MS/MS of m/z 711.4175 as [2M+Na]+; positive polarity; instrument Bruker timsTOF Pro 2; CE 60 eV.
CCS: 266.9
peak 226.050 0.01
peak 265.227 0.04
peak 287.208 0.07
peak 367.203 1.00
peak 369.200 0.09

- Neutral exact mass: 344.2134
- Formula: C17H32N2O3S
- Main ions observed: 265.227 C16H29N2O+
- Which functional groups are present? sulfone; urea
- Any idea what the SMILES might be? CCC1CCCC(CNC(=O)NC2CCCC(S(C)(=O)=O)C2)C1
